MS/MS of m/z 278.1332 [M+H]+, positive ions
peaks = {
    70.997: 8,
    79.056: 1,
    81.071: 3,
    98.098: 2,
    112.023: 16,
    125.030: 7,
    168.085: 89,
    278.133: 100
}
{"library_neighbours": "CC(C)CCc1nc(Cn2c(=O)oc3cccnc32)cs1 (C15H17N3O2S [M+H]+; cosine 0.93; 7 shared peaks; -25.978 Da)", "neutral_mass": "277.1249", "candidate_formulas": "C14H19N3OS (+3.8 ppm), C16H17F2NO (-6.8 ppm), C16H20ClNO (+9.3 ppm), C7H16FN9S (+9.3 ppm), C15H20NO2P (+10.0 ppm); 20 CHNOPSFCl formulas within 10 ppm", "formula": "C14H19N3OS", "precursor_ion": "C14H20N3OS+", "groups": "thiazole", "smiles": "Cc1ccc(=O)n(Cc2csc(CCC(C)C)n2)n1", "instrument": "Bruker timsTOF Pro 2", "collision_energy": "stepped 20/40/60 eV"}
